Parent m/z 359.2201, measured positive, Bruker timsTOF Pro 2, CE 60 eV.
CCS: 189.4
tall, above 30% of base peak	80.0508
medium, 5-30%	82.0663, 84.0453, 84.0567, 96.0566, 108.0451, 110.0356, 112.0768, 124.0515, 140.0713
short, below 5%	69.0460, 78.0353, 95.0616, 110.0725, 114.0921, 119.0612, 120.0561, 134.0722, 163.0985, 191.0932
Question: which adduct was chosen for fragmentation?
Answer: [M+H]+
Question: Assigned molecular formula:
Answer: C18H26N6O2
Question: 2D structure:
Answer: C1CCCC1n1nccc1NC(=O)CN1CC(OC)CC1c1ncc[nH]1
